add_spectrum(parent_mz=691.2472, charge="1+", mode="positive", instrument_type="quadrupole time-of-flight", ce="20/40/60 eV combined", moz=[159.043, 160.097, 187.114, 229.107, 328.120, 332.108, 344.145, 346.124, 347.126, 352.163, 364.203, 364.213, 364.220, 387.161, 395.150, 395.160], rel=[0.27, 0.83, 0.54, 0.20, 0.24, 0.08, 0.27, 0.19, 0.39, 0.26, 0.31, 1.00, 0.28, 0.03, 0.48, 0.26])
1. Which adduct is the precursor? [2M+H]+
2. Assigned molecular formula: C16H18F3NO4
3. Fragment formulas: 160.097 C7H14NO3+
4. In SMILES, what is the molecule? O=C(O)CN(C(=O)Cc1ccccc1C(F)(F)F)C1CCOCC1
5. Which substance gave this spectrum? 2-[N-(oxan-4-yl)-2-[2-(trifluoromethyl)phenyl]acetamido]acetic acid
